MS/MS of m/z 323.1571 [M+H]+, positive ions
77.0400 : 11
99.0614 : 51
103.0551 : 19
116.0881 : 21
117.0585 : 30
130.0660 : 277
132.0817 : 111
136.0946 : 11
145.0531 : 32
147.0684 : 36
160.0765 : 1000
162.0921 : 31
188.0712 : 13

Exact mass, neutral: 322.1493
Which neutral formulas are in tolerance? C8H22F3N6O2P (+1.3 ppm), C17H20F2N2O2 (+1.7 ppm), C14H27ClN2O2S (+5.1 ppm); 37 CHNOPSFCl formulas within 10 ppm
Empirical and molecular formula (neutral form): C17H20F2N2O2
Which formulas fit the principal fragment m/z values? 147.0684 C9H9NO+, 130.0660 C6H9FNO+, 117.0585 C5H8FNO+, 99.0614 C6H8F+
Write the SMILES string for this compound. COc1cccc2[nH]cc(CC(=O)NC3CCC(F)(F)CC3)c12
Instrument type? Bruker timsTOF Pro 2
Energy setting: 40 eV
CCS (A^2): 177.9
